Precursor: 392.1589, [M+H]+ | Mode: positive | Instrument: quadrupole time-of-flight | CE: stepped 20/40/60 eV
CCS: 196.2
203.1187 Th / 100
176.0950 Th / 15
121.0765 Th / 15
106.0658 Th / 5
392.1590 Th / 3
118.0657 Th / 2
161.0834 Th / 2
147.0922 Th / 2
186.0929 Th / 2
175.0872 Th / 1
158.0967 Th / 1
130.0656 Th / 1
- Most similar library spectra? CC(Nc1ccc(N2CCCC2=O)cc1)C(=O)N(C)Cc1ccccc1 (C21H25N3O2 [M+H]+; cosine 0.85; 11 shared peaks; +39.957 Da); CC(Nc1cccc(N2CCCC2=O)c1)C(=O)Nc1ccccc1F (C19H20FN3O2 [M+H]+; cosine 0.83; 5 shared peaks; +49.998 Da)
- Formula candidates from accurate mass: C20H20F3N3O2 (+2.2 ppm), C10H21F4N9OS (-2.5 ppm), C16H29Cl2F2NO3 (+6.1 ppm), C10H24F3N9S2 (-8.2 ppm); 112 CHNOPSFCl formulas within 10 ppm
- Which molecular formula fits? C20H20F3N3O2
- Which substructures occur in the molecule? amide, lactam, aniline nitrogen, benzene ring, trifluoromethyl
- Elucidated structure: CC(Nc1ccc(N2CCCC2=O)cc1)C(=O)Nc1ccccc1C(F)(F)F
